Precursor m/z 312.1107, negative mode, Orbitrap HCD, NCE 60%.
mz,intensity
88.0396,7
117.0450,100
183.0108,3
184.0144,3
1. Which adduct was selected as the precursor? [M+Cl]-
2. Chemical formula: C14H19N3O3
3. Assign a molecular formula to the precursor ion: C14H19ClN3O3-
4. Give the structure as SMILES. OCC(C)(Cn1cnc2ccccc21)NC(=O)C(C)O
